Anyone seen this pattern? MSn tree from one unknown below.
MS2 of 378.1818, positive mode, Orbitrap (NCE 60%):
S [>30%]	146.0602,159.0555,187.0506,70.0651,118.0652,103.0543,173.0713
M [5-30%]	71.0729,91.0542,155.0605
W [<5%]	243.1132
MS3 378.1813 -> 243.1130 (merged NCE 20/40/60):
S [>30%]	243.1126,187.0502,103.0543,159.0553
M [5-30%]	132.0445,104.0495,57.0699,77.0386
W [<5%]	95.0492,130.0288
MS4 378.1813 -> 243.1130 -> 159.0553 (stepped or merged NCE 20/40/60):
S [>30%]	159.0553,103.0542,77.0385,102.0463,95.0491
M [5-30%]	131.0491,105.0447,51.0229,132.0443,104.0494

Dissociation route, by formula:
C22H24N3O3+ -(C8H9NO)-> C14H15N2O2+ -(C5H8O)-> C9H7N2O+
{"adduct": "[M+H]+", "formula": "C22H23N3O3", "name": "EiM08-38448", "smiles": "CC(C)Cn1nc(CC(=O)NCC(=O)c2ccccc2)c2ccccc2c1=O"}
